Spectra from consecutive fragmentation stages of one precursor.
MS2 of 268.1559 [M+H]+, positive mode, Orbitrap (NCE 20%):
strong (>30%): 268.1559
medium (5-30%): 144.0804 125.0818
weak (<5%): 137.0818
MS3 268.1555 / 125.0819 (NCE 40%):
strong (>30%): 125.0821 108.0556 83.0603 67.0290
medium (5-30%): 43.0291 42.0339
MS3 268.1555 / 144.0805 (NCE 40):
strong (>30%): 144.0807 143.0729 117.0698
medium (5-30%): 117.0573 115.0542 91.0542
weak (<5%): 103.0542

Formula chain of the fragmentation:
C15H18N5+, minus C10H9N gives C5H9N4+
C15H18N5+, minus C5H8N4 gives C10H10N+
1. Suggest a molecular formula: C15H17N5
2. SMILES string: Cc1cc(N)nc(NCCc2c[nH]c3ccccc23)n1
